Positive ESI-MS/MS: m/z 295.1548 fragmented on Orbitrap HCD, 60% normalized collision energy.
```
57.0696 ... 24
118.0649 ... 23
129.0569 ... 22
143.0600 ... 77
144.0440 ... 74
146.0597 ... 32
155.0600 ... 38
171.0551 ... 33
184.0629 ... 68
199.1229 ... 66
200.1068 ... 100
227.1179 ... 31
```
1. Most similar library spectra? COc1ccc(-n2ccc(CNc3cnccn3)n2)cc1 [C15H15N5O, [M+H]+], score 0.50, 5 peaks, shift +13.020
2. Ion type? [M+H-H2O]+
3. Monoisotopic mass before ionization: 312.1586
4. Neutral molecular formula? C17H20N4O2
5. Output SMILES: CC(C)Cn1ccc2c(OCC(=O)Nc3ccn[nH]3)cccc21
